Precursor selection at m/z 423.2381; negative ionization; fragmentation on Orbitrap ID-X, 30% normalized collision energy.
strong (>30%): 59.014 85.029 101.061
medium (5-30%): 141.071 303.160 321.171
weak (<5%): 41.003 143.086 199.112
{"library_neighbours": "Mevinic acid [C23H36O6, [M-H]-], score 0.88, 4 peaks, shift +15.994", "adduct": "[M-H]-", "formula": "C23H36O7", "precursor_ion": "C23H35O7-", "fragments": "321.171 C18H25O5-; 303.160 C18H23O4-; 101.061 C5H9O2-; 85.029 C4H5O2-; 59.014 C2H3O2-", "class": "Medium-chain hydroxy acids and derivatives", "name": "pravastatin", "smiles": "CCC(C)C(=O)OC1CC(O)C=C2C=CC(C)C(CCC(O)CC(O)CC(=O)O)C21", "main_family": "Trichocomaceae"}
